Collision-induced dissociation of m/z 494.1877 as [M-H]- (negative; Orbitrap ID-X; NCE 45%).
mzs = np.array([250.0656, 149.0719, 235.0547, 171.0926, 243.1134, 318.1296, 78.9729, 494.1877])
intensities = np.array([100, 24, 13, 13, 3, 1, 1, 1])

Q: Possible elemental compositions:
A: C17H28ClF6N7O (+0.3 ppm), C25H29N5O4S (+1.9 ppm), C23H37ClF2NO2PS (+2.1 ppm), C24H33NO8S (+4.6 ppm), C22H33N5O4S2 (-4.9 ppm); 138 CHNOPSFCl formulas within 5 ppm
Q: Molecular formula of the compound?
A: C25H29N5O4S
Q: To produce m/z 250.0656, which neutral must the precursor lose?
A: C14H16N2O2
Q: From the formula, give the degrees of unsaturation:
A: 14
Q: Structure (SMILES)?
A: CC(=O)Nc1ccc(NC(=O)C2CCN(S(=O)(=O)c3c(C)nn(-c4ccccc4)c3C)CC2)cc1
Q: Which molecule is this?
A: 1-[(3,5-DIMETHYL-1-PHENYL-1H-PYRAZOL-4-YL)SULFONYL]-N-(4-ACETAMIDOPHENYL)PIPERIDINE-4-CARBOXAMIDE
